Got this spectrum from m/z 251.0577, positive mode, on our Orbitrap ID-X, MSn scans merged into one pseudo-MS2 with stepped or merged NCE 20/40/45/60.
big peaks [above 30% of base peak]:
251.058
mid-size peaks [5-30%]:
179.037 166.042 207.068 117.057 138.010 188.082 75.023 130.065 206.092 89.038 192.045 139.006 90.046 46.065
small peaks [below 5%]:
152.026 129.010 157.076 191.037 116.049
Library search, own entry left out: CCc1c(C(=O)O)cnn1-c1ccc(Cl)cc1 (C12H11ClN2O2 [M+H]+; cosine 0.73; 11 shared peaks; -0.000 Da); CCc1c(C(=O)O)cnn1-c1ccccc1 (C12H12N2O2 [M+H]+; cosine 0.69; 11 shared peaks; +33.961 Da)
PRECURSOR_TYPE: [M+H]+
Neutral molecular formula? C12H11ClN2O2
From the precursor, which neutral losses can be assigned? CO2 (carbon dioxide) to 207.068
Identify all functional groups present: carboxylic acid; benzene ring; pyrazole; aryl chloride
Structure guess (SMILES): CCc1c(C(=O)O)cnn1-c1ccccc1Cl
